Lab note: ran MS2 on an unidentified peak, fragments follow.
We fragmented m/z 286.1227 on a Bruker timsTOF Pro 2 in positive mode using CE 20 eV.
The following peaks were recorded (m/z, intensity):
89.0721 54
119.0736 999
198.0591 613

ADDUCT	[M+H]+
NEUTRAL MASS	285.1147
PRECURSOR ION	C12H20N3O3S+
FORMULA	C12H19N3O3S
RDBE	5
SMILES	CCNC(=O)NC(C)c1ccccc1NS(C)(=O)=O
NAME	3-ethyl-1-[1-(2-methanesulfonamidophenyl)ethyl]urea
